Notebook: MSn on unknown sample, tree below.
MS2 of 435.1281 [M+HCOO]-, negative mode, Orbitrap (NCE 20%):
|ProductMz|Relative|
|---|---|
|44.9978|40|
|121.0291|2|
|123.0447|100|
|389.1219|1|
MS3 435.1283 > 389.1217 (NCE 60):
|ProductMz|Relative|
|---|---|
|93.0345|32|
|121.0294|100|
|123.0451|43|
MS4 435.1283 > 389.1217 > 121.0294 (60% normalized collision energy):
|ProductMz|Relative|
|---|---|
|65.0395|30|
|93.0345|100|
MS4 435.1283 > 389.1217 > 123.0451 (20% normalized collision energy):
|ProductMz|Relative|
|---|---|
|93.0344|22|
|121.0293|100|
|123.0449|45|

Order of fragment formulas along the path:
C21H23O10- -(CH2O2)-> C20H21O8- -(C13H16O6)-> C7H5O2-
C21H23O10- -(CH2O2)-> C20H21O8- -(C13H14O6)-> C7H7O2-
{"formula": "C20H22O8", "np_class": "Shikimates and Phenylpropanoids / Phenolic acids (C6-C1)", "smiles": "O=C(OCC1OC(Oc2ccccc2CO)C(O)C(O)C1O)c1ccccc1", "name": "Populin"}
